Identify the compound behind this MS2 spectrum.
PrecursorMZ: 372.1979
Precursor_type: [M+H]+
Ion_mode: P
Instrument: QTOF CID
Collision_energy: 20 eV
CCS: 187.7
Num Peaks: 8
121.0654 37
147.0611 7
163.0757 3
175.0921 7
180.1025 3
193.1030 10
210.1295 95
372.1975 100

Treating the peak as [M+H]+ leaves a neutral of 372.1979 - 1.0073 = 371.1906 Da.
51 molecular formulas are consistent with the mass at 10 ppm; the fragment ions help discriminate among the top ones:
C19H27F2NO4 -0.5 ppm, 100%
C22H26FNO3 +2.6 ppm, 100%
C14H25N7O5 -2.9 ppm, 100%
C15H23F2N7O2 +6.7 ppm, 100%
Coverage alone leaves C22H26FNO3 and C14H25N7O5 tied. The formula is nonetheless C22H26FNO3 (+2.6 ppm, RDBE 10).
Annotated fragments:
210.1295 C12H17FNO+, loss of C10H10O2
193.1030 C12H14FO+, loss of C10H13NO2
175.0921 C12H12F+, loss of C10H15NO3
163.0757 C10H11O2+, loss of C12H16FNO
147.0611 C10H8F+, loss of C12H19NO3
These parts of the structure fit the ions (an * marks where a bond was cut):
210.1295 *NCC1(c2cccc(F)c2)CCOCC1
193.1030 *CC1(c2cccc(F)c2)CCOCC1
163.0757 *C(=O)CCc1ccc(OC)cc1
The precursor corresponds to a C22H26FNO3 species with structure c1c(F)cccc1C1(CNC(=O)CCc2ccc(OC)cc2)CCOCC1.
